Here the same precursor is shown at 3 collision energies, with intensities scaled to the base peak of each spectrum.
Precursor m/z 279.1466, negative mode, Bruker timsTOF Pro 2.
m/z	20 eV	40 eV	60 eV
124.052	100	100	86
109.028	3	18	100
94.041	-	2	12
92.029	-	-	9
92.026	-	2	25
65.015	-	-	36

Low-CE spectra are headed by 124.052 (C5H6N3O-); high-CE spectra are headed by 109.028 (C6H5O2-).
Question: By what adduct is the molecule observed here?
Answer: [M-H]-
Question: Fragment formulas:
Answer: 124.052 C5H6N3O-; 109.028 C6H5O2-; 94.041 C4H4N3-; 92.026 C4H2N3-; 65.015 C3HN2-
Question: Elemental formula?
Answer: C13H20N4O3
Question: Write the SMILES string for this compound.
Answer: COc1nccc(NC(=O)NC2CCOC(C)(C)C2)n1
Question: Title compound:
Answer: 1-(2,2-dimethyloxan-4-yl)-3-(2-methoxypyrimidin-4-yl)urea
